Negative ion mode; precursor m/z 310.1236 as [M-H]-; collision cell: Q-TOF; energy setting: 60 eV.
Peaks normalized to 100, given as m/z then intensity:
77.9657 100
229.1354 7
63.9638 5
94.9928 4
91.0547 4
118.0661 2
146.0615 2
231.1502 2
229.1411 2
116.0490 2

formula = C14H21N3O3S
smiles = Cc1ccc(CNC(=O)C2CCN(S(N)(=O)=O)CC2)cc1
